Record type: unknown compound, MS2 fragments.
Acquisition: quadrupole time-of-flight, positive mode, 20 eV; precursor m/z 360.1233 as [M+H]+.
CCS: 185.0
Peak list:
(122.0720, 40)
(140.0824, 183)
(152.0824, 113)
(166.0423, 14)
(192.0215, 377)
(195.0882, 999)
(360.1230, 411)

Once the [M+H]+ adduct is accounted for, M = 360.1233 - 1.0073 = 359.1160 Da.
88 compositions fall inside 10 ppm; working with C17H18ClN5O2 (+3.1 ppm; RDBE 11).
MS2 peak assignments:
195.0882 C8H11N4O2+, loss of C9H8ClN
192.0215 C10H7ClNO+, loss of C7H12N4O
152.0824 C7H10N3O+, loss of C10H9ClN2O
140.0824 C6H10N3O+, loss of C11H9ClN2O
122.0720 C6H8N3+, loss of C11H11ClN2O2
Substructure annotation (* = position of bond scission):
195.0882 *C(=O)NCC1CCOC1c1ncn[nH]1
192.0215 *C(=O)c1c(Cl)c2ccccc2n1C
152.0824 *CC1CCOC1c1ncn[nH]1
140.0824 *C1CCOC1c1ncn[nH]1
Identified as Cn1c(C(=O)NCC2CCOC2c2ncn[nH]2)c(Cl)c2ccccc21 (molecular formula C17H18ClN5O2).
Note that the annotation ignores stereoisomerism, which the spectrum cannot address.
